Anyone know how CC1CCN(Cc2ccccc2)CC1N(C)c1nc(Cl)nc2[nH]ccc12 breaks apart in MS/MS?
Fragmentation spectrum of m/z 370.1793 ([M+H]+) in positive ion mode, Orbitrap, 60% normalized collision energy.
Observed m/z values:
**tall, over 30%** 91.054
**medium, 5 to 30%** 119.049	188.143	207.043
